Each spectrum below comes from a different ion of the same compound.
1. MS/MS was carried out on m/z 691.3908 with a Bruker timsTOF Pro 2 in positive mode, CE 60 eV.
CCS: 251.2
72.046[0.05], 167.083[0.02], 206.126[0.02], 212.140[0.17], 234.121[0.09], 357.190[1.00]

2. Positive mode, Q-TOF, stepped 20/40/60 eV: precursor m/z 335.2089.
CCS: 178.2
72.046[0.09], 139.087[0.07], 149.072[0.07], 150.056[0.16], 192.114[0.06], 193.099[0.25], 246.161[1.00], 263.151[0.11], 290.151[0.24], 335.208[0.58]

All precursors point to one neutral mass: 334.2008 from 691.3908 as [2M+Na]+; 334.2016 from 335.2089 as [M+H]+.
{"formula": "C17H26N4O3", "fragments": "from the [M+H]+ precursor, 290.151 C15H20N3O3+; 263.151 C13H19N4O2+; 246.161 C14H20N3O+; 193.099 C10H13N2O2+; 150.056 C8H8NO2+", "smiles": "O=C(N(C)C)N1CCN(C(=O)c2noc3c2CCCC3)C(C)(C)C1"}
